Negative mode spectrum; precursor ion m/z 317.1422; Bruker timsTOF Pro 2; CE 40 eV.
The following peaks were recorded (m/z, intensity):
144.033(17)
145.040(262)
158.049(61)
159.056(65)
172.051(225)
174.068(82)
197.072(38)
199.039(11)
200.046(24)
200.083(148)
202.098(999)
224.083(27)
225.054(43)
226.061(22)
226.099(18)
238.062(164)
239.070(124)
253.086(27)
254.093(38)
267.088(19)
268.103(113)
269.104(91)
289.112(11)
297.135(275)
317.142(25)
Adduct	[M-H]-
Formula	C16H19FN4O2
Groups	amide; secondary amine; benzene ring; pyrrolidine; pyrimidine
Smiles	c1(=O)[nH]c(CN(CC)C(=O)C2(F)CCNC2)nc2ccccc12
